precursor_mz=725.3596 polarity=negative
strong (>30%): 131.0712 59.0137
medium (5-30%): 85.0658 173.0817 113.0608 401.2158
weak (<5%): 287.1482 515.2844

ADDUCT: [M+HCOO]-
FORMULA: C32H56O15
PRECURSOR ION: C33H57O17-
FRAGMENTS: 131.0712 C6H11O3-, 85.0658 C5H9O-, 59.0137 C2H3O2-
DIAGNOSTIC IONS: 59.0137 = acetate or sugar cross-ring ion
RDBE: 5
CLASS: Depsipeptides
SMILES: CCC(C)C(OC(C)=O)C(=O)OC(C(=O)OC(C(=O)OC(C(=O)OCC(O)C(O)C(O)C(O)CO)C(C)CC)C(C)CC)C(C)CC
INSTRUMENT: Orbitrap ID-X, MSn scans merged into one pseudo-MS2
COLLISION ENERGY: NCE 15/20/40/60 merged
